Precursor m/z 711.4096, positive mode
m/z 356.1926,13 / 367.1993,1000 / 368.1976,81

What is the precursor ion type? [2M+Na]+. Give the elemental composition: C20H28N2O3. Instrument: Bruker timsTOF Pro 2. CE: stepped 20/40/60 eV. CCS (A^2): 270.1.
